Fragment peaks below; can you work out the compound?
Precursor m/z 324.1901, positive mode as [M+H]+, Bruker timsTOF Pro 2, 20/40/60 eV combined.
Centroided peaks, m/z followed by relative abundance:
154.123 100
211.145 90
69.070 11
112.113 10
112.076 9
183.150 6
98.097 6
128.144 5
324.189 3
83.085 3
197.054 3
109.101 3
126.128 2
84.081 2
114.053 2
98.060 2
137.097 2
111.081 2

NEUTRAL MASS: 323.1821
PRECURSOR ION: C14H25F3N3O2+
FRAGMENTS: 211.145 C11H19N2O2+; 154.123 C9H16NO+; 112.113 C7H14N+; 112.076 C6H10NO+; 69.070 C5H9+
FORMULA: C14H24F3N3O2
GROUPS: amide; urea; piperidine; trifluoromethyl
SMILES: CC(C)C1CCN(C(=O)NCC(=O)N(C)CC(F)(F)F)CC1
